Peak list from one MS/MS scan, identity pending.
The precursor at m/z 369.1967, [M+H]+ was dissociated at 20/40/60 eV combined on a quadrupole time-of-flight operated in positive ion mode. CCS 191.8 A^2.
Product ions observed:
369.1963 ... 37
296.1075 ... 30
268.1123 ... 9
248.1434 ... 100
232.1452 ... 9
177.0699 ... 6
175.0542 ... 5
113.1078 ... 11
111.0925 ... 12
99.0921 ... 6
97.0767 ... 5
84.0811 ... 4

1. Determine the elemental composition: C17H28N4O3S
2. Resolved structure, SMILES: CCN(CC)S(=O)(=O)N1CCN(C(C)C(=O)Nc2ccccc2)CC1
3. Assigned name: 2-[4-(diethylsulfamoyl)piperazin-1-yl]-N-phenylpropanamide
